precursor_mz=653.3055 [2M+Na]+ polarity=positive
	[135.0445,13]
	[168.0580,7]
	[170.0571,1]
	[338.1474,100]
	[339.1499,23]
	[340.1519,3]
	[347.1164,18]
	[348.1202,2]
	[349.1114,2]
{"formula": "C17H21N3O3", "groups": "amide; benzene ring; pyrazole", "smiles": "O1CCCOc2cc(C(C)NC(=O)c3cnn(C)c3C)ccc21", "instrument": "Bruker timsTOF Pro 2", "collision_energy": "40 eV", "ccs": "250.8"}
